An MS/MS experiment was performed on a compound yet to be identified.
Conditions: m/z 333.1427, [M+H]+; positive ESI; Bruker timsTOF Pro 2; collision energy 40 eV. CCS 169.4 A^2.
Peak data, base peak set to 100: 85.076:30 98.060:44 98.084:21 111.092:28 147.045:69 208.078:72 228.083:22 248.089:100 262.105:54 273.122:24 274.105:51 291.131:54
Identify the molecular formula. C15H19F3N2O3. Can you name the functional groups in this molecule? lactam, alcohol, tertiary amine, benzene ring, trifluoromethyl. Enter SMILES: O=C1CCN(CC(O)COc2ccccc2C(F)(F)F)CCN1.
